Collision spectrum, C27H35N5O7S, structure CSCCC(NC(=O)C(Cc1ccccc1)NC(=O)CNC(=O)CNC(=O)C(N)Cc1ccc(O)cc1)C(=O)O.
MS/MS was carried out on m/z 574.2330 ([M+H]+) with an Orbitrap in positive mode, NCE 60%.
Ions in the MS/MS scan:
mz: 56.0492 91.0539 103.0539 104.0524 119.0489 120.0805 133.0315 136.0755 148.0755 150.0581 177.1023 193.0973 221.0925
relative abundance: 3.5 11.1 3.9 4.3 7.4 100.0 3.6 66.9 10.5 2.7 5.7 7.1 6.2
annotation: [C3H6N+] [C7H7+] [C8H7+] [C4H10NS+] [C8H7O+] [C8H10N+] [C5H9O2S+] [C8H10NO+] [C9H10NO+] [C5H12NO2S+] [C10H13N2O+] [C10H13N2O2+] -
